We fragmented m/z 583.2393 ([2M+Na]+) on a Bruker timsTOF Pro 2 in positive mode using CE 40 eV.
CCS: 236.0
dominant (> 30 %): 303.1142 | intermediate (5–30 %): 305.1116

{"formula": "C14H20N2O2S"}
